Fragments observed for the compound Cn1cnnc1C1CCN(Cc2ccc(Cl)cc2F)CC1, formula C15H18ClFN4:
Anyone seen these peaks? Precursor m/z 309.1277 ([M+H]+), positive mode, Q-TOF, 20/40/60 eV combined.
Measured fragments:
82.0660 3
107.0298 7
108.0370 4
116.9908 3
143.0066 100
224.0642 10
307.1125 2
309.1286 81
